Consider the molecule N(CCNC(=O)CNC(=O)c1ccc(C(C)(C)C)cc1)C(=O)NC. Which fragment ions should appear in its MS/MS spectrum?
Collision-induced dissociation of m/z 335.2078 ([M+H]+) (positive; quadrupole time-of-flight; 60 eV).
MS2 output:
91.0546|288; 101.0711|101; 105.0704|341; 115.0545|54; 117.0702|110; 118.0780|476; 131.0859|57; 133.1016|175; 146.0731|439; 161.0967|999
Collision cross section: 190.5
